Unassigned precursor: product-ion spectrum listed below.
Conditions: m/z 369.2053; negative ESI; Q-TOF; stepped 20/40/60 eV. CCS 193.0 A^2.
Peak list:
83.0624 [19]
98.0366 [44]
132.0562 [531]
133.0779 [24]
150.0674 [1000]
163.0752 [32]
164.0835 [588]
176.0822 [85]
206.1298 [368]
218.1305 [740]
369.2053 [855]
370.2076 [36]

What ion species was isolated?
[M-H]-
Which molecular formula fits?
C19H26N6O2
Q: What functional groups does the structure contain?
amide, aniline nitrogen, pyridine, pyrrolidine
Output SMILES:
CNc1ncccc1C(=O)N1CCC(C2CC2)C1c1n[nH]c(=O)n1C(C)C
